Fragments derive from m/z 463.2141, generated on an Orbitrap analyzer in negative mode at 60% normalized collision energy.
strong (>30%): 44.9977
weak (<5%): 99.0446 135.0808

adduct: [M+HCOO]-
candidate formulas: C17H31FN6O3S (-0.8 ppm), C24H31FO5 (+0.8 ppm), C21H36Cl2N2O2 (+1.2 ppm), C18H32FN4O4P (+3.3 ppm), C19H32ClF5N2 (-3.6 ppm); 50 CHNOPSFCl formulas within 5 ppm
formula: C24H31FO5
fragments: 44.9977 CHO2-
rdbe: 9
smiles: C(C)(=O)C1(OC(C)=O)CCC2C3CC(C)C4=CC(=O)C=CC4(C)C3(F)C(O)CC21C
name: Fluorometholone acetate
